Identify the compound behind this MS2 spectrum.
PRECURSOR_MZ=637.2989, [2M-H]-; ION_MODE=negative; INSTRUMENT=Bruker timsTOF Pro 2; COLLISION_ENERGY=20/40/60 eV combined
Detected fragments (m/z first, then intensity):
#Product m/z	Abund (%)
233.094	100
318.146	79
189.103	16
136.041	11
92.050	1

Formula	C16H21N3O4
Smiles	CC(C)NC(=O)N1CCCC1C(=O)Nc1cccc(C(=O)O)c1
Name	3-[(2S)-1-[(propan-2-yl)carbamoyl]pyrrolidine-2-amido]benzoic acid
